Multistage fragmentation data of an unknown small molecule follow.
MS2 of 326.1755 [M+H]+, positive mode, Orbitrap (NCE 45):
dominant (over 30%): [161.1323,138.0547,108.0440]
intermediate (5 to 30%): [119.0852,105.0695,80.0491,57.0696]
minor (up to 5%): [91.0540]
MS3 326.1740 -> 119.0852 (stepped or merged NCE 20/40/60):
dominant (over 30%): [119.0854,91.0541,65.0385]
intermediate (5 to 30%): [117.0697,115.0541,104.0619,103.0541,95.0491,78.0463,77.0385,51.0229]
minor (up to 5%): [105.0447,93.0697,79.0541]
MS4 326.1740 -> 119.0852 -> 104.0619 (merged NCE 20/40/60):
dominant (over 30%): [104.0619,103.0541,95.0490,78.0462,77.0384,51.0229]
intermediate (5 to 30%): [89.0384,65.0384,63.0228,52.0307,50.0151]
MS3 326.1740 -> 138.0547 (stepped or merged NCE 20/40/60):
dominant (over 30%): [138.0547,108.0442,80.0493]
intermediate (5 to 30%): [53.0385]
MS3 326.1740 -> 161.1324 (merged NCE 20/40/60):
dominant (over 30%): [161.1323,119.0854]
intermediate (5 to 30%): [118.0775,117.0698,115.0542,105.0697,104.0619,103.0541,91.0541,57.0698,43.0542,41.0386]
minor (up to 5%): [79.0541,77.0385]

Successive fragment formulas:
C20H24NO3+ -(C11H13NO3)-> C9H11+ -(CH3)-> C8H8+
C20H24NO3+ -(C13H16O)-> C7H8NO2+
C20H24NO3+ -(C8H7NO3)-> C12H17+
Predicted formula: C20H23NO3
Report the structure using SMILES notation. CC(C)Cc1ccc(C(C)C(=O)Nc2ccc3c(c2)OCO3)cc1
